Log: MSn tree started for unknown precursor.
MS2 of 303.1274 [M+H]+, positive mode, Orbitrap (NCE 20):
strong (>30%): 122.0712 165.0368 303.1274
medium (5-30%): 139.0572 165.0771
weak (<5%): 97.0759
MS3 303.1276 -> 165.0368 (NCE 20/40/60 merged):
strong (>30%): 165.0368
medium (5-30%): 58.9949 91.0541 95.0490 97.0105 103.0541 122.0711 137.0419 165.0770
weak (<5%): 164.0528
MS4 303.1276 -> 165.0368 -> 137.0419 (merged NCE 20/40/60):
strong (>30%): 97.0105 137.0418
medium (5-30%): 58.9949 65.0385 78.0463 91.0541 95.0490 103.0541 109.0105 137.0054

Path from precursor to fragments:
C15H19N4OS+ -(C6H10N4)-> C9H9OS+ -(CO)-> C8H9S+
FORMULA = C15H18N4OS
SMILES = Cc1nn(C)cc1C=NNC(=O)c1csc2c1CCCC2
